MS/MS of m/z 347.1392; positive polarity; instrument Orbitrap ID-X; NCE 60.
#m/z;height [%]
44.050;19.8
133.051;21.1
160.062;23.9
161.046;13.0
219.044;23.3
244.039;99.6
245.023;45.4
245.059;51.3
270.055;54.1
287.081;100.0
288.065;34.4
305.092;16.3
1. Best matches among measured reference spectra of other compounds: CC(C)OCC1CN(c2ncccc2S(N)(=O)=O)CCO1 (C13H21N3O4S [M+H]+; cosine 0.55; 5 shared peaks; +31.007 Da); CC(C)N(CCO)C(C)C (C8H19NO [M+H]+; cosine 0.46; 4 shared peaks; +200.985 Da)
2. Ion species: [M+H]+
3. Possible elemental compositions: C19H20F2N2S (+1.1 ppm), C9H18F4N8S (+2.3 ppm), C16H19ClN6O (+3.0 ppm); 39 CHNOPSFCl formulas within 5 ppm
4. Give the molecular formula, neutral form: C16H19ClN6O
5. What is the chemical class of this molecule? Imidazopyrimidines / Purines and purine derivatives
6. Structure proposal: CC(C)n1cnc2c(Nc3cccc(Cl)c3)nc(NCCO)nc21
